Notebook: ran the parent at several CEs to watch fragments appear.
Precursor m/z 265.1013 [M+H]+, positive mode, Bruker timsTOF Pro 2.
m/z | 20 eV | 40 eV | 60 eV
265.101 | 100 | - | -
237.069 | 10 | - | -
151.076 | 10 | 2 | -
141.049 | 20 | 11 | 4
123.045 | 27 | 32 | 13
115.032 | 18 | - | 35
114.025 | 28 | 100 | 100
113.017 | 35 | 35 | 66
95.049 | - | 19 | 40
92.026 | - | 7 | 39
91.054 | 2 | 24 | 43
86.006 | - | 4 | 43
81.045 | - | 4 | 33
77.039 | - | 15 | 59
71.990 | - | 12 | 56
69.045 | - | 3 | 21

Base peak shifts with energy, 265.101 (C13H17N2O2S+) first, then 114.025 (C4H6N2S+) at the top of the ramp.
fragments	237.069 C11H13N2O2S+, 141.049 C6H9N2S+, 123.045 C7H7O2+, 115.032 C4H7N2S+, 114.025 C4H6N2S+, 113.017 C4H5N2S+, 95.049 C6H7O+, 92.026 C6H4O+
formula	C13H16N2O2S
smiles	COc1ccc(OCCSc2nccn2C)cc1
